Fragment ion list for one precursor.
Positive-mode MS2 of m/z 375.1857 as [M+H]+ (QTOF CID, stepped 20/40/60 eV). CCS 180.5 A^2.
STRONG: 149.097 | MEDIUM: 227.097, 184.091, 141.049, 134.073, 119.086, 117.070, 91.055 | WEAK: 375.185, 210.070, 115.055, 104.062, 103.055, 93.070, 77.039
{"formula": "C19H26N4O2S", "smiles": "COc1ccc(C)cc1C(C)NC(=O)N1CCN(c2nc(C)cs2)CC1"}
